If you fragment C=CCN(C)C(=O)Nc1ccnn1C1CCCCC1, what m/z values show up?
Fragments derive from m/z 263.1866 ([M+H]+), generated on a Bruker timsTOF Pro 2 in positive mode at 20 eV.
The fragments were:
+ below 5%:
72.082 [C4H10N+]
++ 5-30%:
110.036 [C4H4N3O+]; 124.088 [C6H10N3+]; 150.067 [C7H8N3O+]; 192.114 [C10H14N3O+]; 263.187 [C14H23N4O+]
+++ above 30% of base peak:
181.109 [C8H13N4O+]
Collision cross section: 161.5
